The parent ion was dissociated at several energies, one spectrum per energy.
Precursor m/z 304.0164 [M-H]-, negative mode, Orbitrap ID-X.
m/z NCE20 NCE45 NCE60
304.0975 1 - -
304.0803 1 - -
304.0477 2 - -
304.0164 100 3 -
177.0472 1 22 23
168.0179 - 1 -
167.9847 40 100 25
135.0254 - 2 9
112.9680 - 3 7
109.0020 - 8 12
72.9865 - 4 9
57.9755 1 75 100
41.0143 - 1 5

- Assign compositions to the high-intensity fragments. 167.9847 C3HF3N3S-
- Deduce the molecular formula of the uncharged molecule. C11H7F4N3OS
- Structure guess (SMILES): O=C(Cc1ccc(F)cc1)Nc1nnc(C(F)(F)F)s1
